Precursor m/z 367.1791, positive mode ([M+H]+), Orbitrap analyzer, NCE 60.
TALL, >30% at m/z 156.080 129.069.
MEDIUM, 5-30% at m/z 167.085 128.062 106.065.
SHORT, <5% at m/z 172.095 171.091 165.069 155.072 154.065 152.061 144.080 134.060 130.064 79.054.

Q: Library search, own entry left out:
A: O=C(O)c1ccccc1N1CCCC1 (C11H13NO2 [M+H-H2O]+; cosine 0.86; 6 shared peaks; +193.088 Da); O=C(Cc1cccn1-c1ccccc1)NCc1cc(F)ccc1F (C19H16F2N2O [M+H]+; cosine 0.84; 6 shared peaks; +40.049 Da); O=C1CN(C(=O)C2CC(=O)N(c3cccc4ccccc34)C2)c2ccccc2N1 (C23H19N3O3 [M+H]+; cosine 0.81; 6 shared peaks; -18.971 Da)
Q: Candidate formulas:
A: C17H26N4O3S (-2.0 ppm), C19H27ClN2O3 (+2.2 ppm), C25H22N2O (-3.8 ppm); 28 CHNOPSFCl formulas within 5 ppm
Q: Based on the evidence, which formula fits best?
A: C25H22N2O
Q: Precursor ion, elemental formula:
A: C25H23N2O+
Q: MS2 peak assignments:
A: 156.080 C11H10N+, 129.069 C10H9+, 106.065 C7H8N+
Q: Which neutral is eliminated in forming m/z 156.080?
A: C14H13NO
Q: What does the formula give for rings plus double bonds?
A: 16
Q: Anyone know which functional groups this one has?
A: amide, benzene ring, indole
Q: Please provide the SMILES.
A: O=C(C(c1ccccc1)c1ccccc1)N1CCc2[nH]c3ccccc3c2C1
